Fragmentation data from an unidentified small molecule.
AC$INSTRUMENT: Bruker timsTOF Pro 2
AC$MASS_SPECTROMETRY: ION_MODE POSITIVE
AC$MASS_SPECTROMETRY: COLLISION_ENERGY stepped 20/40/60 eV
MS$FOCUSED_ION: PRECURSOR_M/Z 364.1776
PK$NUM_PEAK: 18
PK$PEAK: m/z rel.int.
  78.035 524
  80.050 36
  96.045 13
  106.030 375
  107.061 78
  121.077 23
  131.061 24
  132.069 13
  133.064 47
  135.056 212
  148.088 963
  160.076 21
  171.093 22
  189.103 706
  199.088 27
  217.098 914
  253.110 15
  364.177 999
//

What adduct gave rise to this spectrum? [M+H]+
What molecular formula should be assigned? C20H21N5O2
Which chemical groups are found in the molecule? amide; benzene ring; pyridine; piperidine; pyrazole
Connectivity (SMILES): Cc1n[nH]c2cc(NC(=O)C3CCN(C(=O)c4ccccn4)CC3)ccc12
